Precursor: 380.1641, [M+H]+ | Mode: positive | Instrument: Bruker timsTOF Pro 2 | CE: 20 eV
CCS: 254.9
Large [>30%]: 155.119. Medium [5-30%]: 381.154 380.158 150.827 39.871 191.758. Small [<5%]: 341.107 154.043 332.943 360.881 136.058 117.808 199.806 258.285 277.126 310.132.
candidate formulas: C18H25N3O4S (+0.6 ppm), C19H21N7S (-2.9 ppm), C16H28ClFN3O2P (-6.2 ppm), C15H26F5NO2S (-9.5 ppm); 86 CHNOPSFCl formulas within 10 ppm
formula: C18H25N3O4S
precursor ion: C18H26N3O4S+
smiles: O=C(NCc1cccc(S(=O)(=O)CC)c1)NC1CCN(C2CCC2)C1=O
